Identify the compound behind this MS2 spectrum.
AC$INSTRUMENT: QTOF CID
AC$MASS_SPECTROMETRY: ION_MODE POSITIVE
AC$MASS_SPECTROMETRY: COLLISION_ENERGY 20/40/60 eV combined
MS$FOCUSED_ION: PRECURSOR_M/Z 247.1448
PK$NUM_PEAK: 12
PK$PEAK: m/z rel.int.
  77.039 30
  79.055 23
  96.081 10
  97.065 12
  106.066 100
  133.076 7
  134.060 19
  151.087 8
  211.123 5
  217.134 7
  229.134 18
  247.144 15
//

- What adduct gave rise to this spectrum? [M+H]+
- What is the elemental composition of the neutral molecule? C14H18N2O2
- Structural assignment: C=CC1OCCC1NC(=O)c1cc(CC)ccn1
